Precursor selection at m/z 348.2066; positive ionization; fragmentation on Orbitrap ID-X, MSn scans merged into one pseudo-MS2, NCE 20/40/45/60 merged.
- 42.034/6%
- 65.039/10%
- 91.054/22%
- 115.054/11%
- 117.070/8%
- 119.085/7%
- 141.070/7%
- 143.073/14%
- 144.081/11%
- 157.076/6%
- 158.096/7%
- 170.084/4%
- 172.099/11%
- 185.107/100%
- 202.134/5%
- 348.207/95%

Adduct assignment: [M+H]+. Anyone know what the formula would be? C22H25N3O. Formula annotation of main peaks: 185.107 C12H13N2+, 143.073 C10H9N+, 91.054 C7H7+. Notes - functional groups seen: amide; benzene ring; pyrazole. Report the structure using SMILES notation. CCC(C(=O)NCCc1ccc(-c2ccnn2C)cc1)c1ccccc1. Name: N-{2-[4-(1-methyl-1H-pyrazol-5-yl)phenyl]ethyl}-2-phenylbutanamide.
